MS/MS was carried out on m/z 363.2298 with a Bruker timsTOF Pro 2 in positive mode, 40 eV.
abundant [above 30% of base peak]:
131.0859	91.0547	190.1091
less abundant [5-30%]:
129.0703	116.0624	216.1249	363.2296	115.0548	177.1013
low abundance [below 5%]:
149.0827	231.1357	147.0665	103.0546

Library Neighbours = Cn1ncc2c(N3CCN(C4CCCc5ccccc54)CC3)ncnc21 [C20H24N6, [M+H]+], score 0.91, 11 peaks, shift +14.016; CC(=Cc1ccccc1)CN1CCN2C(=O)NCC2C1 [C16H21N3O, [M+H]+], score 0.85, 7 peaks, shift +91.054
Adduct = [M+H]+
Formula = C21H26N6
Rdbe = 12
Groups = tertiary amine; benzene ring; piperazine; pyrazole; pyrimidine
Name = 1-[(2-cyclopropylphenyl)methyl]-4-{1,6-dimethyl-1H-pyrazolo[3,4-d]pyrimidin-4-yl}piperazine
Smiles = C1CN(Cc2ccccc2C2CC2)CCN1c1nc(C)nc2c1cnn2C
